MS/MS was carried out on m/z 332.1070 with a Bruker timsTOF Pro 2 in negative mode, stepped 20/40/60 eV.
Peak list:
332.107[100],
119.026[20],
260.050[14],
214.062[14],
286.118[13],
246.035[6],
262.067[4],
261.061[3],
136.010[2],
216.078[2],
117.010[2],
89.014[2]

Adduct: [M-H]-
Neutral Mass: 333.1147
Precursor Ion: C16H18N3O3S-
Fragments: 286.118 C15H16N3O3-; 262.067 C12H12N3O2S-; 260.050 C12H10N3O2S-; 246.035 C11H8N3O2S-; 214.062 C11H8N3O2-; 119.026 C6H3N2O-
Formula: C16H19N3O3S
Rdbe: 9
Groups: amide; nitrile; thioether; pyridine
Smiles: CSc1[nH]c(=O)c(C(=O)NC2C3CCOC3C2(C)C)cc1C#N
